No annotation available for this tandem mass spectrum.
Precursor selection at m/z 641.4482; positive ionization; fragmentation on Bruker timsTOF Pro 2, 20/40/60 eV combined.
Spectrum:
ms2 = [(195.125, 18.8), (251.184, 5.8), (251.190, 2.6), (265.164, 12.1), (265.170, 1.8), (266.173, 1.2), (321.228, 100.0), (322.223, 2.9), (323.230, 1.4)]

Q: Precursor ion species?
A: [2M+H]+
Q: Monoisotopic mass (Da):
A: 320.2212
Q: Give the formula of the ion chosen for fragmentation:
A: C34H57N8O4+
Q: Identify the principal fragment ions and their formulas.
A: 321.228 C17H29N4O2+, 265.164 C13H21N4O2+, 195.125 C9H15N4O+
Q: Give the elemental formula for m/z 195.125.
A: C9H15N4O+
Q: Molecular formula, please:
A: C17H28N4O2
Q: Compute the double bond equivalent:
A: 6
Q: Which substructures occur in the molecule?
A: amide, aniline nitrogen
Q: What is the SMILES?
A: CC(C)COc1cncc(N2CCCN(C(=O)C(C)C)CC2)n1
